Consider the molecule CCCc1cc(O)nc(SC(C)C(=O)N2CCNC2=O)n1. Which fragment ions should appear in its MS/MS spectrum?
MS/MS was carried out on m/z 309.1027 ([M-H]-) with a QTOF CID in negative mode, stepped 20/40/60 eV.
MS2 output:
{169.0441, 29}
{176.0839, 4}
{178.0986, 100}
{197.0750, 8}
{221.1045, 81}
{223.0551, 35}
{309.1034, 19}
CCS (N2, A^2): 175.3
